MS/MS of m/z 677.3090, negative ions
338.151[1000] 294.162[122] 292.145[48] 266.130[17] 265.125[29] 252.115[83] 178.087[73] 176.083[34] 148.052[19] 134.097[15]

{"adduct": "[2M-H]-", "neutral_mass": "339.1583", "formula": "C19H21N3O3", "precursor_ion": "C38H41N6O6-", "fragments": "338.151 C19H20N3O3-; 294.162 C18H20N3O-; 292.145 C18H18N3O-; 252.115 C15H14N3O-; 178.087 C10H12NO2-", "rdbe": "11", "smiles": "CC(Cc1ccc(NC(=O)C2CCc3ncncc3C2)cc1)C(=O)O", "instrument": "Bruker timsTOF Pro 2", "collision_energy": "60 eV", "ccs": "257.0"}
